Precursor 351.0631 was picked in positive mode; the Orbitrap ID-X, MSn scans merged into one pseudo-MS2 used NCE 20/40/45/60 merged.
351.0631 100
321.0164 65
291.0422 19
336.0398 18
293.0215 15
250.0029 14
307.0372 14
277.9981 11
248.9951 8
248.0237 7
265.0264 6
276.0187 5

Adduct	[M+H]+
Formula	C17H15ClO6
Fragments	336.0398 C16H13ClO6+, 321.0164 C15H10ClO6+, 291.0422 C15H12ClO4+
Class	Organoheterocyclic compounds > Benzofurans
Np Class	Polyketides; Aromatic polyketides
Smiles	C1=C(C)C2(Oc3c(Cl)c(OC)cc(OC)c3C2=O)C(OC)=CC1=O
Name	Dehydrogriseofulvin
